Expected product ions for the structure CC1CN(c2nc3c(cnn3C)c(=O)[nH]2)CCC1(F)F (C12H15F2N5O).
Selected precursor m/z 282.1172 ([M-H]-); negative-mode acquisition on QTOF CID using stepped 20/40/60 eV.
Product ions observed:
peak_mz,Height,label
282.118,1.00,C12H14F2N5O-
262.111,0.22,C12H13FN5O-
242.105,0.37,C12H12N5O-
227.081,0.05,C11H9N5O-
176.057,0.09,C7H6N5O-
164.058,0.08,C6H6N5O-
119.061,0.19,
104.037,0.03,
